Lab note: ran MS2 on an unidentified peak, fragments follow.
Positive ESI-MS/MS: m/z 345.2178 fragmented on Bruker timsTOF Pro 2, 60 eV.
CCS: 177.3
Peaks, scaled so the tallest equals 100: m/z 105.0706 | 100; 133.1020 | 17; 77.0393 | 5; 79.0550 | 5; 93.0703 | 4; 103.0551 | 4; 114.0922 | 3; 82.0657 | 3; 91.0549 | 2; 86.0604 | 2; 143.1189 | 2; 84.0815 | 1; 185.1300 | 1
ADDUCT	[M+H]+
FORMULA	C20H28N2O3
NAME	1-{4-acetyl-octahydro-2H-pyrido[4,3-b][1,4]oxazin-6-yl}-2-methyl-2-(2-methylphenyl)propan-1-one
SMILES	c1ccc(C)c(C(C)(C)C(=O)N2CCC3OCCN(C(C)=O)C3C2)c1
